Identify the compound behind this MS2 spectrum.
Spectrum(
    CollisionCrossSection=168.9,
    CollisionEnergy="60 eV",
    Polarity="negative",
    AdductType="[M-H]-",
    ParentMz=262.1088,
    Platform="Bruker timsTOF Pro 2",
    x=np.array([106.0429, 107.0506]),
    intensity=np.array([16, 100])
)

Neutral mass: 263.1158
What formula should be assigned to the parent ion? C14H16NO4-
Label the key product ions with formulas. 107.0506 C7H7O-, 106.0429 C7H6O-
Can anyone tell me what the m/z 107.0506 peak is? C7H7O-
Assign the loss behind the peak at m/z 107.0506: C7H9NO3
Assigned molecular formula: C14H17NO4
Count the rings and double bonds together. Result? 7
functional_groups: carboxylic acid, amide, benzene ring
Output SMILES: Cc1ccccc1OCCNC(=O)C1CC1C(=O)O
